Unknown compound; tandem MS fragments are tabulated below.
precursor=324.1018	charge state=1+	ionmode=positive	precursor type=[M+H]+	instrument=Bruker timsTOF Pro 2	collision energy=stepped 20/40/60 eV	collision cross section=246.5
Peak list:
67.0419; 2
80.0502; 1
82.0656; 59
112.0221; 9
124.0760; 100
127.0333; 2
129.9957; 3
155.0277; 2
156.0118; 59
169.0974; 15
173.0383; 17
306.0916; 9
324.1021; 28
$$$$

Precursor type [M+H]+; M(neutral) = 324.1018 - 1.0073 = 323.0945 Da.
Exam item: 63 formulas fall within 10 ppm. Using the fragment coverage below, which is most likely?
C12H11F2N7O2 +0.9 ppm, 94%
C14H17N3O4S +1.7 ppm, 99%
C11H18FN3O5S -1.8 ppm, 96%
C9H12F3N7O3 -2.6 ppm, 91%
C9H18ClN7O2S +4.3 ppm, 96%
The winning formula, C14H17N3O4S, shows a +1.7 ppm deviation and RDBE 8.
Top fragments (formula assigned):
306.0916 C14H16N3O3S+, loss of water (H2O)
169.0974 C8H13N2O2+, loss of C6H5NO2S
156.0118 C6H6NO2S+, loss of C8H12N2O2
129.9957 C4H4NO2S+, loss of C10H14N2O2
124.0760 C7H10NO+, loss of C7H8N2O3S
112.0221 C5H6NS+, loss of C9H12N2O4
82.0656 C5H8N+, loss of C9H10N2O4S
Record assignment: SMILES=Cc1noc(C)c1C(C)C(=O)NC(C)c1ncc(C(=O)O)s1; formula=C14H17N3O4S
